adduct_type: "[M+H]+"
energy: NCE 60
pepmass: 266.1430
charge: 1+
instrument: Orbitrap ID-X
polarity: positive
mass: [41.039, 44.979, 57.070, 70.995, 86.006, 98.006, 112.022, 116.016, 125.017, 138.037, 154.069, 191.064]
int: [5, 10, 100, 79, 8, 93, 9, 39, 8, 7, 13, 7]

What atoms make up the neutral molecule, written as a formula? C12H19N5S. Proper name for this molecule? 1-{1-[(2-tert-butyl-1,3-thiazol-4-yl)methyl]-1H-1,2,3-triazol-4-yl}ethan-1-amine. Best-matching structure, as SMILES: CC(N)c1cn(Cc2csc(C(C)(C)C)n2)nn1.
